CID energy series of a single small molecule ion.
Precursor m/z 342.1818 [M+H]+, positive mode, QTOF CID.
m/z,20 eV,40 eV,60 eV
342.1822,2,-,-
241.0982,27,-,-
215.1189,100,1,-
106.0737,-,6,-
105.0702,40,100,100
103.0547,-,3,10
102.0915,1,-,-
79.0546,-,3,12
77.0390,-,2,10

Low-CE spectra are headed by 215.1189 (C13H15N2O+); high-CE spectra are headed by 105.0702 (C8H9+).
Q: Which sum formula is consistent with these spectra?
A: C19H23N3O3
Q: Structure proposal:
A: Cc1ccc(Cn2cccc(NC(=O)NC3CCOC3C)c2=O)cc1
Q: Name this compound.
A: 3-(2-methyloxolan-3-yl)-1-{1-[(4-methylphenyl)methyl]-2-oxo-1,2-dihydropyridin-3-yl}urea
